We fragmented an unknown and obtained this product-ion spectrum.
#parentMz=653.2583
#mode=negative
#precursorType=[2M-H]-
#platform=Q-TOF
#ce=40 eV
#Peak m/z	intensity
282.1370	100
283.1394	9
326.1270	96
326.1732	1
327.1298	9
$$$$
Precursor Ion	C32H33N10O6-
Fragments	326.1270 C16H16N5O3-; 282.1370 C15H16N5O-
Formula	C16H17N5O3
Smiles	O=C(NC1CCCN(c2ncccn2)C1)c1ccc(C(=O)O)nc1
